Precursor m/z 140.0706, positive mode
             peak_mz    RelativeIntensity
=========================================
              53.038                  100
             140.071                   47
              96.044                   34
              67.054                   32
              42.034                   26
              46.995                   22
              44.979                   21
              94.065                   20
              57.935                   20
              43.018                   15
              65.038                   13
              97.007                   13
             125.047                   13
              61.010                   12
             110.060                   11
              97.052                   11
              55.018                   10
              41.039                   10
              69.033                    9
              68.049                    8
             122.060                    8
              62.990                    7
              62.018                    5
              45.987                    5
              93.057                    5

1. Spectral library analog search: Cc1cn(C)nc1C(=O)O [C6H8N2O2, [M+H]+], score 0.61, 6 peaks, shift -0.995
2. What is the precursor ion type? [M+H]+
3. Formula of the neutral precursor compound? C7H9NO2
4. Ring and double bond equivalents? 4
5. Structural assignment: Cc1c(O)c(=O)ccn1C
6. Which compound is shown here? deferiprone
7. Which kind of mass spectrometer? Orbitrap ID-X
8. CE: NCE 60%
